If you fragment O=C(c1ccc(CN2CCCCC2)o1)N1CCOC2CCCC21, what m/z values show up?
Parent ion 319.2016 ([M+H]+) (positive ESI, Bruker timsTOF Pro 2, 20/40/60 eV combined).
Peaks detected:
- weak (≤ 5 %): 124.0762 [C7H10NO+] 122.0606 [C7H8NO+] 150.0554 [C8H8NO2+]
- medium (5–30 %): 206.1183 [C12H16NO2+]
- strong (> 30 %): 234.1133 [C13H16NO3+] 81.0337 [C5H5O+] 319.2023 [C18H27N2O3+]
